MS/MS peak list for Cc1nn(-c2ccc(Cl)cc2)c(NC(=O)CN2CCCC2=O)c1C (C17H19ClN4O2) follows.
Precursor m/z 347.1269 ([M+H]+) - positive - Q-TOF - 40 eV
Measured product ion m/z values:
Major: [98.0609 / 222.0797]
Moderate: [70.0665 / 146.0843 / 234.0801]
Minor: [126.0556 / 145.0767 / 154.0428 / 164.0268 / 167.0374 / 205.0538]
Collision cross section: 180.2
